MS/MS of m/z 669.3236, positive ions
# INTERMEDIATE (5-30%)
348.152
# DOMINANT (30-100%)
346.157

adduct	[2M+Na]+
formula	C16H25N3O2S
instrument	Bruker timsTOF Pro 2
collision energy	20 eV
ccs	254.0
